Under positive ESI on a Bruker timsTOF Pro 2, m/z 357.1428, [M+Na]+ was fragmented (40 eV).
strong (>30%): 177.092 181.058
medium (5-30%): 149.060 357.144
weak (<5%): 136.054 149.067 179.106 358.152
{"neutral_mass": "334.1529", "precursor_ion": "C17H22N2NaO5+", "fragments": "181.058 C6H10N2NaO3+; 177.092 C11H13O2+; 149.060 C9H9O2+", "formula": "C17H22N2O5", "rdbe": "8", "groups": "amide, carbamate, benzene ring", "smiles": "CC(C)(NC(=O)CCN1CCOC1=O)c1ccc2c(c1)OCCO2"}
